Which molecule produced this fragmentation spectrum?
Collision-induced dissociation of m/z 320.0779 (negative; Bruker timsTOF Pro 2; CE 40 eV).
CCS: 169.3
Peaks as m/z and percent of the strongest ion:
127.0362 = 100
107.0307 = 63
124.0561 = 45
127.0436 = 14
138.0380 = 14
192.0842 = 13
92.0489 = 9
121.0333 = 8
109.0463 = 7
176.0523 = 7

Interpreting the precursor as [M-H]- gives M = 320.0779 + 1.0073, i.e. 321.0852 Da.
Of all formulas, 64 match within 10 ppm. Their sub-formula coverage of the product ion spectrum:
C12H15F3N3O2P -0.7 ppm, 100%
C11H11F4N5O2 +0.9 ppm, 100%
C13H17F2NO4S +1.7 ppm, 100%
C14H18F3NS2 +5.9 ppm, 100%
Fragment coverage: C13H17F2NO4S equals C11H11F4N5O2. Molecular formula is C13H17F2NO4S (+1.7 ppm, RDBE 5).
So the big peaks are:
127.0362 C7H5F2-, loss of C6H11NO4S
109.0463 C7H6F-, loss of C6H10FNO4S
107.0307 C7H4F-, loss of C6H12FNO4S
92.0489 C6H6N-, loss of C7H10F2O4S
Result: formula C13H17F2NO4S, SMILES c1c(C)cc(F)c(S(=O)(=O)NCC2CCC(CO)O2)c1F
